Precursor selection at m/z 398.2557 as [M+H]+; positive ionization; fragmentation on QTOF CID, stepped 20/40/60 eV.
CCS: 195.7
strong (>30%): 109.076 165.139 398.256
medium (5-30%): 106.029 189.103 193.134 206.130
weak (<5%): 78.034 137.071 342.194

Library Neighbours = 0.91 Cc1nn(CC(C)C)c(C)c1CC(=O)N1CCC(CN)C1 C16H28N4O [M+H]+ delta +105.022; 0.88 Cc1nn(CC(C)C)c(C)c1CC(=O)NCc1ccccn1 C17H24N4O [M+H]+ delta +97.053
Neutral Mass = 397.2478
Candidate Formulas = C22H31N5O2 (+1.6 ppm), C22H39NOS2 (+2.8 ppm), C17H37FN3O4P (-5.4 ppm), C19H37F2NO3S (+5.5 ppm), C15H36FN7S2 (+6.7 ppm); 35 CHNOPSFCl formulas within 10 ppm
Formula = C22H31N5O2
Smiles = CC(C)Cn1nc(C)c(CC(=O)NC2CCN(C(=O)c3ccncc3)CC2)c1C
